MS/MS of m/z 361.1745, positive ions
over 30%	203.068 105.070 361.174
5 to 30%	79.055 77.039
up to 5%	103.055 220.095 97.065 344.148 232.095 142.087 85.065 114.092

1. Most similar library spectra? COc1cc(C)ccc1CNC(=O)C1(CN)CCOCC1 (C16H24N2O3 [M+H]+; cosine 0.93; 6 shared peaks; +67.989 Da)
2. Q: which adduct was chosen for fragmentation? [M+H]+
3. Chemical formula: C17H23F3N2O3
4. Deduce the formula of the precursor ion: C17H24F3N2O3+
5. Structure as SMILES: Cc1ccc(CNC(=O)C2(CN)CCOCC2)c(OCC(F)(F)F)c1
6. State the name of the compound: 4-(aminomethyl)-N-{[4-methyl-2-(2,2,2-trifluoroethoxy)phenyl]methyl}oxane-4-carboxamide
7. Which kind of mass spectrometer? Bruker timsTOF Pro 2
8. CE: 20/40/60 eV combined
